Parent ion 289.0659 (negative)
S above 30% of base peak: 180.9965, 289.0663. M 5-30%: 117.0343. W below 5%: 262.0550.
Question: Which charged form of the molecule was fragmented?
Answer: [M-H]-
Question: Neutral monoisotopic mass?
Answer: 290.0725
Question: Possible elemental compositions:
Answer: C8H13F3N2O6 (+2.1 ppm), C14H14N2O3S (+2.3 ppm), C9H15ClN6OS (+5.2 ppm), C7H17ClFN4O3P (+7.2 ppm), C11H18N2O3S2 (-9.3 ppm); 54 CHNOPSFCl formulas within 10 ppm
Question: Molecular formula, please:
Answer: C14H14N2O3S
Question: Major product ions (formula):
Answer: 262.0550 C13H12NO3S-; 180.9965 C8H5O3S-; 117.0343 C8H5O-
Question: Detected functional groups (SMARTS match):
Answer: nitrile; sulfonamide; benzene ring; furan
Question: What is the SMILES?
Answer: CC1(C)CC1(C#N)NS(=O)(=O)c1cccc2ccoc12
Question: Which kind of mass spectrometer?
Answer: Bruker timsTOF Pro 2
Question: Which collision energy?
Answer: 20 eV
Question: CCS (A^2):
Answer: 163.3
